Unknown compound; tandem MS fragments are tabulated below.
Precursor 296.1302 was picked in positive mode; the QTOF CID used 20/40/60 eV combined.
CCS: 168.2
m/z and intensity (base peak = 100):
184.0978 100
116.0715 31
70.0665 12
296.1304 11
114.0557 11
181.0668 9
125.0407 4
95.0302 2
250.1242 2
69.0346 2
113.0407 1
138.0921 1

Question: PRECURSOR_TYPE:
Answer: [M+H]+
Question: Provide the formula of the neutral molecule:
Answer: C15H18FNO4
Question: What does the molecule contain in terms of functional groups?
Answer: carboxylic acid, amide, benzene ring, pyrrolidine, aryl fluoride
Question: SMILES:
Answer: O=C(O)C1CCCN1C(=O)CCCOc1cccc(F)c1
Question: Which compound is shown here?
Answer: 1-[4-(3-fluorophenoxy)butanoyl]pyrrolidine-2-carboxylic acid
